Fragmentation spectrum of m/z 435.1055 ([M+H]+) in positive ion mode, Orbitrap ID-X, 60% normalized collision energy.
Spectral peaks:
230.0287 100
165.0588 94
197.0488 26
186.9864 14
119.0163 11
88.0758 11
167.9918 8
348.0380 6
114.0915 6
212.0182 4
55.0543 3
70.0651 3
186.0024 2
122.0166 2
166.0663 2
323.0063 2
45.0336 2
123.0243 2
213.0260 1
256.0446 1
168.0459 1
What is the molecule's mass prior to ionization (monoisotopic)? 434.0982
Molecular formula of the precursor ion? C17H24FN2O6S2+
Which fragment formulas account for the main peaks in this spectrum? 230.0287 C9H9FNO3S+, 186.9864 C7H4FO3S+, 119.0163 C4H7O2S+
Label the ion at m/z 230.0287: C9H9FNO3S+
So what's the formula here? C17H23FN2O6S2
Q: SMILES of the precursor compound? O=C(NCCN1CCOCC1)c1cc(S(=O)(=O)C2CCS(=O)(=O)C2)ccc1F
